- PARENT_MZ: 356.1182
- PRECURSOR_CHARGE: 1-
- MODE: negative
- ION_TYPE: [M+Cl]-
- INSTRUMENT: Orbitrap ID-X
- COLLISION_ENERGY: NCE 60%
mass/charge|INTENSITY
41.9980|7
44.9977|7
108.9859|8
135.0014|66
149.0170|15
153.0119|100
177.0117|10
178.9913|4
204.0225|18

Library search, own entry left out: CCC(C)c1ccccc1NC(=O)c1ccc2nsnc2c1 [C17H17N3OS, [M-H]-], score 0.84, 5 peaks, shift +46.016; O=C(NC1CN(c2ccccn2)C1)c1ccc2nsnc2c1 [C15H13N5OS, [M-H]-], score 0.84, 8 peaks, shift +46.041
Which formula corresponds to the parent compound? C19H19N3O2
